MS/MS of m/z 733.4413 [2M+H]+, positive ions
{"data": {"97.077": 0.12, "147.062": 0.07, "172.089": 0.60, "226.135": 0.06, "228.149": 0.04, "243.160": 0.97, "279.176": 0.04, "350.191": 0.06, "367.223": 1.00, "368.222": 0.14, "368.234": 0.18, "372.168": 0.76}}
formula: C20H26N6O
smiles: CC1(C)Cc2c(cnn2-c2ccccn2)CN(C(=O)C(N)CCCC#N)C1
instrument: Bruker timsTOF Pro 2
collision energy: 60 eV
ccs: 267.3
